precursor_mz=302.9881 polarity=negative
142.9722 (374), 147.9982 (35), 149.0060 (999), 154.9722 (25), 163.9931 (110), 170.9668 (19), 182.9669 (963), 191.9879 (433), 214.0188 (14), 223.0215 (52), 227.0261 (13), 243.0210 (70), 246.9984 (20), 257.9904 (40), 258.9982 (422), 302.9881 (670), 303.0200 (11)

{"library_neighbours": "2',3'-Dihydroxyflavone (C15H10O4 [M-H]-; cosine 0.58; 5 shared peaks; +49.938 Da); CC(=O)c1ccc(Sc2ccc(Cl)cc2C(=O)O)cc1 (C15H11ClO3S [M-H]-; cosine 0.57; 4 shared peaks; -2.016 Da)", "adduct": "[M-H]-", "candidate_formulas": "C13H2F6O2 (-1.7 ppm), C15H9ClO3S (-2.4 ppm), C7H11Cl2FN4O2S (-3.3 ppm), C7H8Cl2F2N4O3 (+4.0 ppm); 37 CHNOPSFCl formulas within 5 ppm", "formula": "C15H9ClO3S", "fragments": "258.9982 C14H8ClOS-, 191.9879 C9H4O3S-, 163.9931 C8H4O2S-, 149.0060 C8H5OS-, 142.9722 C6H4ClS-", "smiles": "c1ccc2oc(=O)c(Sc3ccc(Cl)cc3)c(O)c2c1", "instrument": "Orbitrap ID-X", "collision_energy": "NCE 45%"}
